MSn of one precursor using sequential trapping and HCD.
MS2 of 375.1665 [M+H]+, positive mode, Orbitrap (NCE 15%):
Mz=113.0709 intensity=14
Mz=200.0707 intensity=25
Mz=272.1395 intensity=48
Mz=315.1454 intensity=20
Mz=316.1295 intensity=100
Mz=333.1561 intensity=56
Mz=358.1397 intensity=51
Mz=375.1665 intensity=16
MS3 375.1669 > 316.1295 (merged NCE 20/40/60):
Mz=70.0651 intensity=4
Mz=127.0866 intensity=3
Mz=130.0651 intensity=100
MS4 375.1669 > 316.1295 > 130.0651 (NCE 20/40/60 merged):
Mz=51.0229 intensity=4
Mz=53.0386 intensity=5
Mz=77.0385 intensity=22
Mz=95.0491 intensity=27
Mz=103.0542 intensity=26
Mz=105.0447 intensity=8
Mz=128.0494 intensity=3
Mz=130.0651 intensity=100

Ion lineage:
C18H23N4O5+ -(C2H5NO)-> C16H18N3O4+ -(C7H10N2O4)-> C9H8N+
FORMULA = C18H22N4O5
SMILES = CC(=O)c1cn(CC(=O)NC(CCCNC(N)=O)C(=O)O)c2ccccc12
